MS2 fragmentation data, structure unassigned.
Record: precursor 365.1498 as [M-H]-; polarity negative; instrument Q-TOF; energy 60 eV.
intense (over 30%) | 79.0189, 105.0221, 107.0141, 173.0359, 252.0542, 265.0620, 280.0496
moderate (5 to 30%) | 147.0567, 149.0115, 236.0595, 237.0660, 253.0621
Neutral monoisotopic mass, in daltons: 366.1580. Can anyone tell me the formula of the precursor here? C21H21N2O4-. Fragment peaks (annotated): 280.0496 C15H8N2O4-, 265.0620 C15H9N2O3-, 252.0542 C14H8N2O3-, 237.0660 C14H9N2O2-, 173.0359 C9H5N2O2-. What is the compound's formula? C21H22N2O4. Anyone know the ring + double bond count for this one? 12. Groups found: amide, lactam, methoxy, benzene ring. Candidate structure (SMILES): COc1cc(C(=O)Nc2ccc3c(c2)C(=O)NC3)ccc1OC1CCCC1.
